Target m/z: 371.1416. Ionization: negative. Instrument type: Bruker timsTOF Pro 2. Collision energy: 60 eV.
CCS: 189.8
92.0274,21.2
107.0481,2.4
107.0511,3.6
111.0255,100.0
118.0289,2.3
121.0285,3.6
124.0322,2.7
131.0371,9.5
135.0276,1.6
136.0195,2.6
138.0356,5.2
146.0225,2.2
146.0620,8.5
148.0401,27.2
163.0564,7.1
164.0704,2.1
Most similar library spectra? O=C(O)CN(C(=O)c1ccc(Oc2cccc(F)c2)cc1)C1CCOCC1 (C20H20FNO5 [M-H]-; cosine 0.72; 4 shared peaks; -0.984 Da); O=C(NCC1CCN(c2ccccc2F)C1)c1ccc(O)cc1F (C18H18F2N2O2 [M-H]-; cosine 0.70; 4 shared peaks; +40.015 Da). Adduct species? [M-H]-. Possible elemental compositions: C14H29ClN2O5S (+0.8 ppm), C20H21FN2O4 (+0.9 ppm), C13H27ClFN4O3P (-1.2 ppm), C15H19F3N6O2 (-8.8 ppm); 99 CHNOPSFCl formulas within 10 ppm. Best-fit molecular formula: C20H21FN2O4. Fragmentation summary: 163.0564 C10H8FO-; 148.0401 C8H6NO2-; 138.0356 C7H5FNO-; 121.0285 C7H5O2-; 111.0255 C6H4FO-. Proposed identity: N-(9-fluoro-2,3,4,5-tetrahydro-1-benzoxepin-5-yl)-2-[(3-methoxyphenyl)formamido]acetamide. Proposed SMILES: COc1cccc(C(=O)NCC(=O)NC2CCCOc3c(F)cccc32)c1.
